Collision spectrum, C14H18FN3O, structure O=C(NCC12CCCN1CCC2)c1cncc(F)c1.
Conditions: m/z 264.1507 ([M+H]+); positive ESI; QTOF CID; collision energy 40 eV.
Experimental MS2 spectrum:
mass <- c(124.1126, 96.0816, 110.0970, 264.1519, 122.0969, 124.0197, 95.0862)
abundance <- c(100, 19, 18, 10, 3, 2, 2)
Collision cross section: 159.8
